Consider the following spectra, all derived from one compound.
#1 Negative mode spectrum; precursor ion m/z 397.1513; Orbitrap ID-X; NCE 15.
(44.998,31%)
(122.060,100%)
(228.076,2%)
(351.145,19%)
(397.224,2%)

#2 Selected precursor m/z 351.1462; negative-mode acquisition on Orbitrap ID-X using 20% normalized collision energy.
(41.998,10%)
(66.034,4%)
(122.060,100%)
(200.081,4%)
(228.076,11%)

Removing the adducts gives 352.1531 from 397.1513 as [M+HCOO]-, 352.1535 from 351.1462 as [M-H]-.
formula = C19H20N4O3
fragments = from the [M-H]- precursor, 41.998 CNO-
smiles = O=C(NCC(O)c1ccc(-n2cccn2)cc1)c1noc2c1CCCC2
